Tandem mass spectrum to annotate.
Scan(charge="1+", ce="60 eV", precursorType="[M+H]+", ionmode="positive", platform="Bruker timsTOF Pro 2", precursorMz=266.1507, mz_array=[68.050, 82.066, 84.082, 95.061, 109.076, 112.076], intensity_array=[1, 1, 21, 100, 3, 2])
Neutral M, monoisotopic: 265.1426. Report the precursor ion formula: C13H20N3O3+. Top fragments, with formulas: 109.076 C6H9N2+, 95.061 C5H7N2+, 84.082 C5H10N+. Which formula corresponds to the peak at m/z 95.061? C5H7N2+. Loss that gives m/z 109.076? C7H11NO3. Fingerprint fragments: 84.082 = tetrahydropyridinium (piperidine type). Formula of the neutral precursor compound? C13H19N3O3. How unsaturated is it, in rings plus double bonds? 6. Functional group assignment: carboxylic acid, amide, piperidine, pyrazole. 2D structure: Cn1cc(CCC(=O)N2CCCC(C(=O)O)C2)cn1.
